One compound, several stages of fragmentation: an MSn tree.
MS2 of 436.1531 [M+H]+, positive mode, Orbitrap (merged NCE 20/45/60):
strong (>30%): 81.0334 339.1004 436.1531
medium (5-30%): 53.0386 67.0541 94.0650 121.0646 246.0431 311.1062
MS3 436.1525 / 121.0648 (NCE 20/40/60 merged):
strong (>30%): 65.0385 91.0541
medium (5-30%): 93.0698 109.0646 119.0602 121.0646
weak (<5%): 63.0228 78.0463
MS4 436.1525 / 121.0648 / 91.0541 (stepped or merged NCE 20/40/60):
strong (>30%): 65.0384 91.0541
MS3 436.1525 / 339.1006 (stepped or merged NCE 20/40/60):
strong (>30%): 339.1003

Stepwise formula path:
C23H23ClN5O2+, minus C5H7NO gives C18H16ClN4O+
Formula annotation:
C23H22ClN5O2
What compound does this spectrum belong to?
1-[2-(2-CHLOROPHENYL)PYRAZOLO[1,5-A]PYRAZIN-4-YL]-N-[(FURAN-2-YL)METHYL]PIPERIDINE-3-CARBOXAMIDE
Proposed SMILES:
O=C(NCc1ccco1)C1CCCN(c2nccn3nc(-c4ccccc4Cl)cc23)C1
